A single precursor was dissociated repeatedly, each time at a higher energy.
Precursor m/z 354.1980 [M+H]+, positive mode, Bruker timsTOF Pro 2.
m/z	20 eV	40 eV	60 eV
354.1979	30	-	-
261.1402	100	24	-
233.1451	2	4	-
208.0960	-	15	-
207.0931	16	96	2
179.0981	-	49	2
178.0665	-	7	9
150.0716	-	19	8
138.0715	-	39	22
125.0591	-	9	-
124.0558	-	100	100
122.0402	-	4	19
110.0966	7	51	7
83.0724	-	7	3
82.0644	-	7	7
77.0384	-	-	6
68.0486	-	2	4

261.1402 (C15H18FN2O+) rules the low-energy spectrum, and 124.0558 (C7H7FN+) rules the high-energy one.
Elemental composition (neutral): C21H24FN3O. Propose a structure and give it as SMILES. C1CN(C2CCN(c3ccccc3F)C2=O)CCC1Nc1ccccc1.
